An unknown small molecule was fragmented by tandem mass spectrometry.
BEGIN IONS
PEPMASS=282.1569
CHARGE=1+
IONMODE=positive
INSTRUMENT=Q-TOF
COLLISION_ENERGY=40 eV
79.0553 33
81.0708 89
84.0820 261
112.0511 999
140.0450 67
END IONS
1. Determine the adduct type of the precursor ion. [M+H]+
2. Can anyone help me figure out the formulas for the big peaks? 140.0450 C5H6N3O2+; 112.0511 C4H6N3O+; 84.0820 C5H10N+; 81.0708 C6H9+; 79.0553 C6H7+
3. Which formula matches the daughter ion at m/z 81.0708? C6H9+
4. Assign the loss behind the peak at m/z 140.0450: C7H14N2O
5. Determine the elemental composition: C12H19N5O3
6. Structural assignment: n1cn(C)c(=O)n1CC(=O)N1CCCCC1CC(N)=O
7. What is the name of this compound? 2-{1-[2-(4-methyl-5-oxo-4,5-dihydro-1H-1,2,4-triazol-1-yl)acetyl]piperidin-2-yl}acetamide
